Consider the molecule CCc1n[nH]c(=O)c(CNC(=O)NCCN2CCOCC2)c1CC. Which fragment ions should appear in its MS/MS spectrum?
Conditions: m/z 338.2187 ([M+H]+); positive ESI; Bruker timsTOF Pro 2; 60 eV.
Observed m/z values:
# S, over 30%
109.0766 114.0922 137.1081 157.0980 165.1027
# M, 5 to 30%
67.0544 70.0657 82.0658 84.0808 87.0556 92.0501 94.0659 95.0499 110.0614 112.0764 113.0715 137.0714 149.0708
# W, up to 5%
71.0609 86.0962
Collision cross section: 184.0
